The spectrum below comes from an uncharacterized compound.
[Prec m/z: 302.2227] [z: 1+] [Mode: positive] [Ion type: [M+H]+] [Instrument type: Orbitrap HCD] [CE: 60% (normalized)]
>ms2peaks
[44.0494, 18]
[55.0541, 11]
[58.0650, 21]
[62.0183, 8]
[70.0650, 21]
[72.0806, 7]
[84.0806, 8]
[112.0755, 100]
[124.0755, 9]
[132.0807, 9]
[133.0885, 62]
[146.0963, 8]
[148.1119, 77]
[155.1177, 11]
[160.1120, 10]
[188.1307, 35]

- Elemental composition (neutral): C18H27N3O
- In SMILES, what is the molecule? Cc1cccc(N2CCN(CC3CC(=O)N(C)C3)CC2)c1C
